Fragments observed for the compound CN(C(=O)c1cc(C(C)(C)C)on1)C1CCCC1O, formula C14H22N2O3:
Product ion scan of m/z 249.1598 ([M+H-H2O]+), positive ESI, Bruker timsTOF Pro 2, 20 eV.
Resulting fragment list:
96.0809:5[C6H10N+] 124.0763:7[C7H10NO+] 135.0913:2[C8H11N2+] 152.0709:17[C8H10NO2+] 164.0945:6[C9H12N2O+] 165.1026:15[C9H13N2O+] 183.1132:8[C9H15N2O2+] 192.0902:8[C10H12N2O2+] 192.1373:5 193.0969:13[C10H13N2O2+] 203.1552:2[C13H19N2+] 221.1649:30[C13H21N2O+] 249.1601:100[C14H21N2O2+]
Collision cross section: 160.7
